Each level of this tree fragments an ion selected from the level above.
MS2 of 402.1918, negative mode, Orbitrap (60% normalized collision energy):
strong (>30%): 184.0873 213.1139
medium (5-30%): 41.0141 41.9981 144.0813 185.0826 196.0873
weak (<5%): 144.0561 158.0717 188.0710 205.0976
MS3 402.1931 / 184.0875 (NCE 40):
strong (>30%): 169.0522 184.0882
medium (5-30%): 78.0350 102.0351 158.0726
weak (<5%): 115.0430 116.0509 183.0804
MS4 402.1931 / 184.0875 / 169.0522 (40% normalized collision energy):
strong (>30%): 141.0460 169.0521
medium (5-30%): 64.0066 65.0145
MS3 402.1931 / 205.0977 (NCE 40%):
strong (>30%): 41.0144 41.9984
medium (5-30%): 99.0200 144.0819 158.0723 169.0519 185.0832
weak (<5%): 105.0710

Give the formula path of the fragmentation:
C23H24N5O2-, minus C12H14N2O2 gives C11H10N3-
C23H24N5O2-, minus C12H11N3 gives C11H13N2O2-
adduct: [M-H]-
formula: C23H25N5O2
smiles: Cc1cc(C)cc(C(=O)NCC(=O)N2CCCC2c2nc(-c3ccccc3)n[nH]2)c1
